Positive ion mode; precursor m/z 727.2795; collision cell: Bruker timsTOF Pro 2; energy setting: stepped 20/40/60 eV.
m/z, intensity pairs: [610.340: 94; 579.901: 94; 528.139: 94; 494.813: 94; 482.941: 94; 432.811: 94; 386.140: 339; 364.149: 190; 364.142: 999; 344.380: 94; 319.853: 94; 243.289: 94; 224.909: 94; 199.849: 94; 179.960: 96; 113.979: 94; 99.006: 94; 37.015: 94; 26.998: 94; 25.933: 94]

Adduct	[2M+H]+
Formula	C18H22ClN3O3
Precursor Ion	C36H45Cl2N6O6+
Smiles	COC(=O)C1CCn2c(CCCOc3ccc(Cl)cc3C)nnc2C1
